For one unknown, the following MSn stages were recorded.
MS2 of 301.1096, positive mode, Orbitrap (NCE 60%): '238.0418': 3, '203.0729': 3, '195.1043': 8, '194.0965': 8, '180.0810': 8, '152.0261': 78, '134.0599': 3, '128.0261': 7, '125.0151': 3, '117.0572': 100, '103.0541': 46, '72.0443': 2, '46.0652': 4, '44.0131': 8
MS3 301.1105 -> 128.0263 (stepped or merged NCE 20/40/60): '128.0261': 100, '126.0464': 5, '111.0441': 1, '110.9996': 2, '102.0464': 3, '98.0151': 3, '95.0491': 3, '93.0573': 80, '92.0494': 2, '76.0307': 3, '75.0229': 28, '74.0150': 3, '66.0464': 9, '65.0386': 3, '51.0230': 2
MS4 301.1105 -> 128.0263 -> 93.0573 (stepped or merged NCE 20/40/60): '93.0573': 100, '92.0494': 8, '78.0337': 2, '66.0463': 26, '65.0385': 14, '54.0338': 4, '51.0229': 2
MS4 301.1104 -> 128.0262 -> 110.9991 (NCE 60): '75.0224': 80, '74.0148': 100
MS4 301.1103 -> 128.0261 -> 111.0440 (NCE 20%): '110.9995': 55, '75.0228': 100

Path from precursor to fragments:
C17H18ClN2O+ -(C11H11NO)-> C6H7ClN+ -(Cl)-> C6H7N+
C17H18ClN2O+ -(C11H11NO)-> C6H7ClN+ -(H3N)-> C6H4Cl+
{"adduct": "[M+H]+", "formula": "C17H17ClN2O", "class": "Organoheterocyclic compounds > Benzoxazines", "smiles": "CCN=C1Nc2ccc(Cl)cc2C(C)(c2ccccc2)O1"}
